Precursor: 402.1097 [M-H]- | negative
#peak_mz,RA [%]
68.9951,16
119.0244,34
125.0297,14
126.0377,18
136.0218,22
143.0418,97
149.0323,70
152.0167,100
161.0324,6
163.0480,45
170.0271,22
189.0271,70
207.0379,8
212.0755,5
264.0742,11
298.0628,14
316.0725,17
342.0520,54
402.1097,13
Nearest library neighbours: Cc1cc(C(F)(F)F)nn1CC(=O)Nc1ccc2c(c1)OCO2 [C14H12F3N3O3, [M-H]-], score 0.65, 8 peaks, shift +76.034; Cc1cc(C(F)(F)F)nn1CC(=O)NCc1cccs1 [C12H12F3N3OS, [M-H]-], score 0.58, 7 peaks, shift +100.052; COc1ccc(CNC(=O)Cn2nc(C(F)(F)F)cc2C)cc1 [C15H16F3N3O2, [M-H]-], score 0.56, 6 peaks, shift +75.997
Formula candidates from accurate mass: C21H23FNO2PS (-0.3 ppm), C17H20F3N3O3S (-1.9 ppm), C19H24ClF2NO2S (-3.6 ppm), C13H23ClF5NO5 (-3.8 ppm), C13H16F3N9OS (+4.7 ppm); 83 CHNOPSFCl formulas within 5 ppm
Formula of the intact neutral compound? C17H20F3N3O3S
Translate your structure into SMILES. Cc1sc(NC(=O)Cn2nc(C(F)(F)F)cc2C)c(C(=O)OC(C)C)c1C
MS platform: Orbitrap ID-X
Energy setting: 45% (normalized)
